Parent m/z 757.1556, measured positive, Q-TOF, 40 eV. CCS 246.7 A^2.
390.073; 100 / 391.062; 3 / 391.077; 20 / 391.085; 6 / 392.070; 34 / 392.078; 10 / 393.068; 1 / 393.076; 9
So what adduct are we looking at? [2M+Na]+. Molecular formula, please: C18H14ClN5O2.
